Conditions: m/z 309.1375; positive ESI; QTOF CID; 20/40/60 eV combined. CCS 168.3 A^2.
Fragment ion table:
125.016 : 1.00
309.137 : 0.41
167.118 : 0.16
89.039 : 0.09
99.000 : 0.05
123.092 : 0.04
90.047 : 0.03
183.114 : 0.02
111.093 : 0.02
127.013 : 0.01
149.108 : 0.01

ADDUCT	[M+H]+
NEUTRAL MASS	308.1292
PRECURSOR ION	C16H22ClN2O2+
FRAGMENTS	167.118 C9H15N2O+, 125.016 C7H6Cl+, 123.092 C7H11N2+, 90.047 C7H6+, 89.039 C7H5+
DIAGNOSTIC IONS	125.016 = chlorobenzyl
FORMULA	C16H21ClN2O2
RDBE	7
GROUPS	alcohol, benzene ring, pyrazole, aryl chloride
SMILES	Cc1c(C)nn(CC(O)COCc2ccccc2Cl)c1C
NAME	1-[(2-chlorophenyl)methoxy]-3-(3,4,5-trimethyl-1H-pyrazol-1-yl)propan-2-ol
